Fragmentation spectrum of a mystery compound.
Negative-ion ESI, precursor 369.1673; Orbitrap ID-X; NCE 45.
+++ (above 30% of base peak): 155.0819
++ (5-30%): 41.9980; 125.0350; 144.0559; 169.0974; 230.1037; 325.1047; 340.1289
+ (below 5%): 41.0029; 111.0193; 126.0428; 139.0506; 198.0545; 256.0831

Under [M-H]-, neutral M equals 369.1673 + 1.0073 = 370.1746 Da.
There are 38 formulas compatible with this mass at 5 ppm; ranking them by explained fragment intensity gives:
C10H26N8O5S -0.3 ppm, 100%
C18H22N6O3 -2.1 ppm, 100%
C13H23ClN10O +0.3 ppm, 99%
C18H30N2O2S2 -0.8 ppm, 97%
Rather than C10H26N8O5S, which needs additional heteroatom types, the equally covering C18H22N6O3 is selected (-2.1 ppm, RDBE 11).
The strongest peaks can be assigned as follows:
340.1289 C16H16N6O3-, loss of C2H5
325.1047 C15H13N6O3-, loss of C3H8
256.0831 C12H10N5O2-, loss of C6H11NO
230.1037 C11H12N5O-, loss of C7H9NO2
169.0974 C8H13N2O2-, loss of C10H8N4O
155.0819 C7H11N2O2-, loss of C11H10N4O
144.0559 C8H6N3-, loss of C10H15N3O3
125.0350 C5H5N2O2-, loss of C13H16N4O
41.9980 CNO-, loss of C17H21N5O2; cyanate
Substructure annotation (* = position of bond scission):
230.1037 *N(*)CC(=O)NCc1ccnc(-n2ccnc2)c1
169.0974 *CN1C(=O)NC(CC)(CC)C1=O
155.0819 *N1C(=O)NC(CC)(CC)C1=O
144.0559 *c1ccnc(-n2ccnc2)c1
So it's CCC1(CC)NC(=O)N(CC(=O)NCc2ccnc(-n3ccnc3)c2)C1=O, which fits C18H22N6O3.
Exact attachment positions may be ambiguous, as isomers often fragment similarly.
